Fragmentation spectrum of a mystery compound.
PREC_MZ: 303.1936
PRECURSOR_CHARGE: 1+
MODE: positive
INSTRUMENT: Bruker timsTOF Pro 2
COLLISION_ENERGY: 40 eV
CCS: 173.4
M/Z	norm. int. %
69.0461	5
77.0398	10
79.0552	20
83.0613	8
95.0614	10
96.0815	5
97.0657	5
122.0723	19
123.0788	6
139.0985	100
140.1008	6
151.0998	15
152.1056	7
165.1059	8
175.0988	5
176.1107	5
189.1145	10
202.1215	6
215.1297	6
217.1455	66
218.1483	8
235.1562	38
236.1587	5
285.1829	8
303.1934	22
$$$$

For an [M+H]+ ion, the uncharged species has mass 303.1936 - 1.0073 = 302.1863 Da.
Against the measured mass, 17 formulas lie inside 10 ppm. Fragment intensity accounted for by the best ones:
C12H23FN6O2 -1.1 ppm, 64%
C15H22N6O +2.7 ppm, 91%
C14H26N2O5 +7.1 ppm, 85%
C15H22N6O explains the most fragment signal, so it is taken as the formula (+2.7 ppm, 8 rings plus double bonds).
Assign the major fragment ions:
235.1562 C12H19N4O+, loss of C3H4N2
217.1455 C12H17N4+, loss of C3H6N2O
189.1145 C10H13N4+, loss of C5H10N2O
151.0998 C7H11N4+, loss of C8H12N2O
139.0985 C6H11N4+, loss of C9H12N2O
122.0723 C6H8N3+, loss of C9H15N3O
95.0614 C5H7N2+, loss of C10H16N4O
79.0552 C6H7+, loss of C9H16N6O
77.0398 C6H5+, loss of C9H18N6O
Parts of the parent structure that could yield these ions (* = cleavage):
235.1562 *CC1CC(O)C(Nc2cc(C)nc(NC)n2)C1
217.1455 *CC1CC(*)C(Nc2cc(C)nc(NC)n2)C1
151.0998 *C(*)Nc1cc(C)nc(NC)n1
139.0985 *Nc1cc(C)nc(NC)n1
The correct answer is rac-(1R,2R)-2-{[6-methyl-2-(methylamino)pyrimidin-4-yl]amino}-4-[(1H-pyrazol-1-yl)methyl]cyclopentan-1-ol, C15H22N6O, SMILES CNc1nc(C)cc(NC2CC(Cn3cccn3)CC2O)n1.
